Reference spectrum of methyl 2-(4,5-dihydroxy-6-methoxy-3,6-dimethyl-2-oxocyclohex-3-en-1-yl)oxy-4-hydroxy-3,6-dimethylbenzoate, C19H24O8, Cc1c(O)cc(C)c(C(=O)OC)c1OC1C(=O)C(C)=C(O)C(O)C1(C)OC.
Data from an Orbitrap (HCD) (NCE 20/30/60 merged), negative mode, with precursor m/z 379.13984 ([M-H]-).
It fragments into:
41.00327 3 C2HO-
107.05027 8 C7H7O-
119.05035 100 C8H7O-
135.04538 3 C8H7O2-
153.05575 3 C8H9O3-
163.04007 59 C9H7O3-
181.05059 6 C9H9O4-
195.06572 68 C10H11O4-
227.07089 2 C14H11O3-
227.10720 2
253.08604 3 C16H13O3-
303.12198 91
379.13753 24
